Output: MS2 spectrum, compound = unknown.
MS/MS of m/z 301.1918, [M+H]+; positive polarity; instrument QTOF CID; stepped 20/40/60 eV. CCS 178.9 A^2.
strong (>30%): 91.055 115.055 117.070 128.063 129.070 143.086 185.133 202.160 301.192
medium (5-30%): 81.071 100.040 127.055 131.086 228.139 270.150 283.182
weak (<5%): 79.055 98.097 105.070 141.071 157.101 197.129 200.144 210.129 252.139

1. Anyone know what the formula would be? C18H24N2O2
2. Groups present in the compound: amide; benzene ring
3. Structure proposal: CNC(=O)CC(=O)N1CCCCCC1C=Cc1ccccc1
